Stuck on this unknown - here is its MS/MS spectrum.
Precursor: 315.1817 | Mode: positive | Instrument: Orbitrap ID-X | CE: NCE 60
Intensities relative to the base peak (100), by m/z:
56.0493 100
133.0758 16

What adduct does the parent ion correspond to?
[M+H]+
Neutral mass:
314.1743
Deduce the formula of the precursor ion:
C17H23N4O2+
What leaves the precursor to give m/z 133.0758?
C9H14N2O2
Formula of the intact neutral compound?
C17H22N4O2
Number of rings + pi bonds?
9
What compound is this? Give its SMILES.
Cc1nc2ccccc2n1C1CN(C(=O)NCC2CCCO2)C1
